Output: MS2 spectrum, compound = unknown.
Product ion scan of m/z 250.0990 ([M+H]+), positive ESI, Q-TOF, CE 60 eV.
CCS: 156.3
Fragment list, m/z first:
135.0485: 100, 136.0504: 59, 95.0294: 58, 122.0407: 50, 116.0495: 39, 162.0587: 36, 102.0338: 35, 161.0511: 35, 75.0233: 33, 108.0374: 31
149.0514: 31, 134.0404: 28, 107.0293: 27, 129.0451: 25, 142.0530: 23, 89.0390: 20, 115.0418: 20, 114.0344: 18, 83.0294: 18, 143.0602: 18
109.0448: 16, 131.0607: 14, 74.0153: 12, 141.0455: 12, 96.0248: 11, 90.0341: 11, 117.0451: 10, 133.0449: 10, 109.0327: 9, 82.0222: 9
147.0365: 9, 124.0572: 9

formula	C12H12FN3O2
smiles	COCC(=O)Nc1ccc(-n2cccn2)c(F)c1
